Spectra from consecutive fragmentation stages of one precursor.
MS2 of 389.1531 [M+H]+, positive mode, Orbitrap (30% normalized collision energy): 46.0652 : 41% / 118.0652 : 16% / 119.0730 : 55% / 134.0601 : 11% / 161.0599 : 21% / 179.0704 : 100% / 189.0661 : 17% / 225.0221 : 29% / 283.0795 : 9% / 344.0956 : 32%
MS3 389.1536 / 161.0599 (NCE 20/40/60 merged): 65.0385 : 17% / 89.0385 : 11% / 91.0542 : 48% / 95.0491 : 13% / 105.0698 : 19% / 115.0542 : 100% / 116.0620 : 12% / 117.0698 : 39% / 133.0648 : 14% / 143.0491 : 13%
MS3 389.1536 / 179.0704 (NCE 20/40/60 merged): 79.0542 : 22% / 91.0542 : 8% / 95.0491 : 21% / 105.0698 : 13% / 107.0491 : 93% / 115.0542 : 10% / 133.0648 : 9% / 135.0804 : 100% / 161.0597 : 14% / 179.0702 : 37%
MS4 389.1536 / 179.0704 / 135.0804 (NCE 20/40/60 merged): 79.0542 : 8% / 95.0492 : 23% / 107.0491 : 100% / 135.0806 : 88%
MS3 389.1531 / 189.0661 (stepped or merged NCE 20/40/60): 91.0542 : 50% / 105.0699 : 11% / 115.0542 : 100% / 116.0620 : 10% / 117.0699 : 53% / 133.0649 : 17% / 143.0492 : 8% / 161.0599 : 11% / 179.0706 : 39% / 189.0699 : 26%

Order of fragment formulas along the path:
C20H25N2O4S+, minus C10H16N2O2S gives C10H9O2+
{"formula": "C20H24N2O4S", "smiles": "CN(C)C(CNS(=O)(=O)c1cc(C(=O)O)cc2c1CCC2)c1ccccc1"}
